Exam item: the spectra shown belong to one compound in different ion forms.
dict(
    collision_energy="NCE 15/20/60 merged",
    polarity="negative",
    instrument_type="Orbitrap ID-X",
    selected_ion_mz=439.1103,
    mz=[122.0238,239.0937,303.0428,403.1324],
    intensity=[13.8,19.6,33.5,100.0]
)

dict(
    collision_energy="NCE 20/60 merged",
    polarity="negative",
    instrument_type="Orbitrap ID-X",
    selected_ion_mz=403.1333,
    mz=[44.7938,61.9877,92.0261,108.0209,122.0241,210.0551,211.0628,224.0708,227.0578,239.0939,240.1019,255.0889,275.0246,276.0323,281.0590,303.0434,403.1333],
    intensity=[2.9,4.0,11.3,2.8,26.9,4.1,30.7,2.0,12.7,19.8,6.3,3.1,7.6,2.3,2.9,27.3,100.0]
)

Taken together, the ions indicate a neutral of 404.1409 from 439.1103 as [M+Cl]-, 404.1406 from 403.1333 as [M-H]-.
{"formula": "C20H24N2O5S", "fragments": "from the [M-H]- precursor, 303.0434 C14H11N2O4S-, 240.1019 C15H14NO2-, 210.0551 C13H8NO2-, 92.0261 C6H4O-", "smiles": "CCOc1cccc(C(=O)Nc2ccc(S(=O)(=O)NCC3CCCO3)cc2)c1", "name": "3-ethoxy-N-(4-{[(tetrahydro-2-furanylmethyl)amino]sulfonyl}phenyl)benzamide"}
